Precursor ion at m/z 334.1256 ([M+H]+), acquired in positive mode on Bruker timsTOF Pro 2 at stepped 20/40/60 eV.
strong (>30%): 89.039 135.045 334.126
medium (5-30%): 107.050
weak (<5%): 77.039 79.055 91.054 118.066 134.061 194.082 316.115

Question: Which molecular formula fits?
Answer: C18H17F2NO3
Question: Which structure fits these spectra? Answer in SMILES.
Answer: Fc1ccc(F)cc1C1CC(O)CN1C(=O)c1cccc(CO)c1
